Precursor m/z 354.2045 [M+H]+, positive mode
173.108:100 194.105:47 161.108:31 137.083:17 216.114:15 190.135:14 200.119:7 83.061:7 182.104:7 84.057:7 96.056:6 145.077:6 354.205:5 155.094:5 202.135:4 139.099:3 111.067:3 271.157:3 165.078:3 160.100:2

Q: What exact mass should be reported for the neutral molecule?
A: 353.1964
Q: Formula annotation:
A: C18H23N7O
Q: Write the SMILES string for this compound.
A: CCn1c(CCNC(=O)C2Cn3c(C)nnc3CN2)nc2ccccc21
Q: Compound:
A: N-[2-(1-ethyl-1H-1,3-benzodiazol-2-yl)ethyl]-3-methyl-5H,6H,7H,8H-[1,2,4]triazolo[4,3-a]pyrazine-6-carboxamide
Q: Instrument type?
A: Bruker timsTOF Pro 2
Q: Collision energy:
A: 40 eV
Q: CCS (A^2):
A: 177.7
